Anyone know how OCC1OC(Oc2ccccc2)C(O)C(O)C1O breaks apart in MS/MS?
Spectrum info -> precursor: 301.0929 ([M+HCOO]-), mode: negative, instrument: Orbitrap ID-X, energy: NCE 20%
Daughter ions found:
[44.9978,100] CHO2-
[161.0452,6] C6H9O5-
